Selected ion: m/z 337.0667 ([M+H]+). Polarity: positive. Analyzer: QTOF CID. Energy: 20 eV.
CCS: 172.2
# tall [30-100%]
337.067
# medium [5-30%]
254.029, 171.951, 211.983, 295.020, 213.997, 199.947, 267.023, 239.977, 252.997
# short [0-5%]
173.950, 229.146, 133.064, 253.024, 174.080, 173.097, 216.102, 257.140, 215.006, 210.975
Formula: C14H17BrN4O
Smiles: c1(NC(C)C)ncc(Br)c(C(=O)N(CC#C)C2CC2)n1
